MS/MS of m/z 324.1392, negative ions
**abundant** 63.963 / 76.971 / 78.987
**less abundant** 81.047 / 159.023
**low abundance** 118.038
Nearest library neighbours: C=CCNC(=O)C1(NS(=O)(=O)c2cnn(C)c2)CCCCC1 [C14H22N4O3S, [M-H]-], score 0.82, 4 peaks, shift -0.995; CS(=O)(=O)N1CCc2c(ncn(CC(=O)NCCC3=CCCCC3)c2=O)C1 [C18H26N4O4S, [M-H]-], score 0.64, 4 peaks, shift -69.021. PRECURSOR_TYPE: [M-H]-. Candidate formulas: C15H23N3O3S (+1.4 ppm), C13H25F2N3S2 (+2.1 ppm), C10H18F3N7O2 (-2.9 ppm), C15H20FN3O4 (+8.3 ppm); 37 CHNOPSFCl formulas within 10 ppm. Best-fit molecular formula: C15H23N3O3S. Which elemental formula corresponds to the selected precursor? C15H22N3O3S-. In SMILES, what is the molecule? c1(S(=O)(=O)CC(=O)NC(C)C2CC3CCC2C3)nccn1C. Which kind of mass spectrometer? Bruker timsTOF Pro 2. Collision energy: 60 eV. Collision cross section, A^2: 176.9.
